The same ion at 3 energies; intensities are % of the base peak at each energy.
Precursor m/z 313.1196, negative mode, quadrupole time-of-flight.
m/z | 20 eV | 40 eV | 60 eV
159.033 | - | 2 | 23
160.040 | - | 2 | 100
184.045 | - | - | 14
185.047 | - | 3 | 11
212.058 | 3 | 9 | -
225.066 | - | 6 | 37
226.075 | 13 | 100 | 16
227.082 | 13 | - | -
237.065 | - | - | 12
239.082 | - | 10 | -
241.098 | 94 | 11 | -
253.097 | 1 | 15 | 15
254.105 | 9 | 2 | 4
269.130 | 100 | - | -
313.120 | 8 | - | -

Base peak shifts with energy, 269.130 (C16H17N2O2-) first, then 160.040 (C9H6NO2-) at the top of the ramp.
{"adduct": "[M-H]-", "formula": "C17H18N2O4", "smiles": "COc1ccc(C=Cc2ncc(C(=O)O)c(C(C)C)n2)cc1O"}
